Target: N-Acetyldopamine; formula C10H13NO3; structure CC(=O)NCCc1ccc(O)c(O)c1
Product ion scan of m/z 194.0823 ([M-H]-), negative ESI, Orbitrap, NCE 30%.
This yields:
strong (>30%): 123.045 194.081
medium (5-30%): 122.037 58.029 135.045
